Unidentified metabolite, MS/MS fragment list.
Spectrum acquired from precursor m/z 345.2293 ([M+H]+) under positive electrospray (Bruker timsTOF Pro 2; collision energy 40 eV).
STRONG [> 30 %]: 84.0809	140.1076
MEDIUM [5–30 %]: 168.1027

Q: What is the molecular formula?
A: C19H28N4O2
Q: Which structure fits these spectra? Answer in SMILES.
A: CCC(=O)N1CCCCC1C(=O)N1CCCN(c2ccccn2)CC1
Q: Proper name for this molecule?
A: 1-{2-[4-(pyridin-2-yl)-1,4-diazepane-1-carbonyl]piperidin-1-yl}propan-1-one
